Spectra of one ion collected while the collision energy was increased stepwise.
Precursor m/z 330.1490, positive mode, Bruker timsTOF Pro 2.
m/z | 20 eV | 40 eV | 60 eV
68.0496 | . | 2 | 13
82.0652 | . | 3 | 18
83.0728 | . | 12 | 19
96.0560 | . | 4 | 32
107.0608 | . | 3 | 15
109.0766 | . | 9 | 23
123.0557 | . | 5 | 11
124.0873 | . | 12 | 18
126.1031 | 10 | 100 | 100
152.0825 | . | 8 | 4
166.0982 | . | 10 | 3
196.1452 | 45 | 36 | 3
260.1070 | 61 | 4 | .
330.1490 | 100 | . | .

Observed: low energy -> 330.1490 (C14H24N3O4S+) base peak; high energy -> 126.1031 (C6H12N3+) base peak.
Adduct	[M+H]+
Fragments	260.1070 C10H18N3O3S+; 196.1452 C10H18N3O+; 126.1031 C6H12N3+; 124.0873 C6H10N3+; 123.0557 C6H7N2O+; 109.0766 C6H9N2+; 107.0608 C6H7N2+; 83.0728 C5H9N+
Formula	C14H23N3O4S
Smiles	C1CC(c2noc(C(C)C)n2)CN(C(=O)C(C)S(C)(=O)=O)C1
